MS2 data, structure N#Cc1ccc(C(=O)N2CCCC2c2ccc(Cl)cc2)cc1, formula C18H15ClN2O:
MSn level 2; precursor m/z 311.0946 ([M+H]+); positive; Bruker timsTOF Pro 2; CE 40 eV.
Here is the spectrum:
102.034 (32.5)
125.016 (14.4)
128.062 (6.7)
129.070 (25.0)
130.029 (100.0)
130.078 (41.2)
165.047 (11.6)
